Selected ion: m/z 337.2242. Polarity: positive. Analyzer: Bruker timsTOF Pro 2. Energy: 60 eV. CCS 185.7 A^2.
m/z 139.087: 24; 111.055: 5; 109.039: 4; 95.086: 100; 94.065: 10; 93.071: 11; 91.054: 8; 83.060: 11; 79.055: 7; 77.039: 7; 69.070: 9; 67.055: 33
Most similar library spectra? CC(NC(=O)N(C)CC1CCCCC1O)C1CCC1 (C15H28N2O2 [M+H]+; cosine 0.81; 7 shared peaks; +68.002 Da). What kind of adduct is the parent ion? [M+H]+. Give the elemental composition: C17H28N4O3. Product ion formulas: 139.087 C7H11N2O+; 95.086 C7H11+; 94.065 C6H8N+; 93.071 C7H9+; 91.054 C7H7+; 83.060 C4H7N2+; 69.070 C5H9+; 67.055 C5H7+. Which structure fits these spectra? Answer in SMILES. CC(NC(=O)NC1CCCCC1CO)c1nc(C2CCCC2)no1.
